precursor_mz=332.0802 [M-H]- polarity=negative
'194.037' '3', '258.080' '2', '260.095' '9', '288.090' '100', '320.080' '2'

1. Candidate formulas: C16H16ClN3O3 (-1.6 ppm), C8H18Cl2FN7O2 (-2.5 ppm), C17H11N5O3 (+3.9 ppm); 36 CHNOPSFCl formulas within 5 ppm
2. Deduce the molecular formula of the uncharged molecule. C16H16ClN3O3
3. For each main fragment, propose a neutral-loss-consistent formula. 288.090 C15H15ClN3O-; 260.095 C14H15ClN3-
4. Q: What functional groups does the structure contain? carboxylic acid; amide; benzene ring; pyrimidine; aryl chloride
5. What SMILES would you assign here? CCC(NC(=O)c1ccnc(C)n1)(C(=O)O)c1ccc(Cl)cc1
6. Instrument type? Orbitrap ID-X
7. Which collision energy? NCE 15
